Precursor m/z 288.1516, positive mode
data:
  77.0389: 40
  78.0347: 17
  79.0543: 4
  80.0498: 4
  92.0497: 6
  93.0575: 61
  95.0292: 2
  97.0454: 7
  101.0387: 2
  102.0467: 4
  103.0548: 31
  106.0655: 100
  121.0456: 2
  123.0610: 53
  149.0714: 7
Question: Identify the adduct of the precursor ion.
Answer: [M+H]+
Question: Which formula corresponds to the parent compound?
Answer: C16H18FN3O
Question: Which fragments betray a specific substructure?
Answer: 77.0389 = phenyl
Question: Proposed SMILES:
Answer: c1ncccc1CCNC(=O)NCc1ccc(C)c(F)c1
Question: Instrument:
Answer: Bruker timsTOF Pro 2
Question: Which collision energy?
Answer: 60 eV
Question: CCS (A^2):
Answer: 158.9
